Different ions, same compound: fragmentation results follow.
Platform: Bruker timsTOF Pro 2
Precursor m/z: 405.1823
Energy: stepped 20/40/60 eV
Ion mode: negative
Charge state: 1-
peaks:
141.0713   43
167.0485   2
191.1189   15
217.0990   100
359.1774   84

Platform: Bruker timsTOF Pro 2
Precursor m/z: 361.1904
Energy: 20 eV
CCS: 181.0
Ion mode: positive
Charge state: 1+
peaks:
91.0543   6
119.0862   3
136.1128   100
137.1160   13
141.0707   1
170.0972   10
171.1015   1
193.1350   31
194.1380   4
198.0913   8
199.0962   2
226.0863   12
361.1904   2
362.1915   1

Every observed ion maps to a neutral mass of 360.1841 from 405.1823 as [M+HCOO]-; 360.1831 from 361.1904 as [M+H]+.
Q: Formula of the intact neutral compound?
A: C23H24N2O2
Q: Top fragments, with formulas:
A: from the [M+HCOO]- precursor, 359.1774 C23H23N2O2-; 217.0990 C12H13N2O2-; 191.1189 C11H15N2O-; 141.0713 C11H9-
Q: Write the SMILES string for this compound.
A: O=C(CNC(=O)Cc1cccc2ccccc12)NCCCc1ccccc1
Q: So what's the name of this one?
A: 2-[2-(naphthalen-1-yl)acetamido]-N-(3-phenylpropyl)acetamide
